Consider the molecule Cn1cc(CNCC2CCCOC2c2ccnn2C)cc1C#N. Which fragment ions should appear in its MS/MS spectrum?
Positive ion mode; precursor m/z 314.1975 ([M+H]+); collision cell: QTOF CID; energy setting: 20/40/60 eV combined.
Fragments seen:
92.050/6 103.030/2 119.061/100 167.118/2 285.172/15 314.198/2
